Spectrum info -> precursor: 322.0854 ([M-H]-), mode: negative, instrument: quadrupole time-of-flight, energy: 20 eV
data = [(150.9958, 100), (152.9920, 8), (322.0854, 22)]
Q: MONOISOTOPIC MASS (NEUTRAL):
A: 323.0924
Q: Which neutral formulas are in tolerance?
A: C16H18ClNO4 (+0.7 ppm), C14H14FN3O5 (+2.9 ppm), C9H20F3N3O2S2 (-6.9 ppm), C7H19F2N5O3S2 (+9.1 ppm); 65 CHNOPSFCl formulas within 10 ppm
Q: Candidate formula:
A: C16H18ClNO4
Q: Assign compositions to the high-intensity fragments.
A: 150.9958 C8H4ClO-
Q: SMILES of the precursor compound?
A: COC1(CNC(=O)c2cc3cc(Cl)ccc3o2)CCOCC1
